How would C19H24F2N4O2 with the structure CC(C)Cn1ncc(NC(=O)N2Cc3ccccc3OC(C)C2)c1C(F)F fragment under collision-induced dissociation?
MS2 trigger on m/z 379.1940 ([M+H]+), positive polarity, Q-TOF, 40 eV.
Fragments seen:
# High [30-100%]
107.050; 122.035; 140.026; 147.081; 160.032 [C5H4F2N3O+]; 177.078; 196.089; 197.086; 233.140 [C12H17N4O+]; 253.146 [C12H18FN4O+]
# Mid [5-30%]
119.086; 164.108; 176.083; 190.087 [C11H12NO2+]; 217.090 [C8H11F2N4O+]; 303.126 [C15H16FN4O2+]
CCS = 188.0
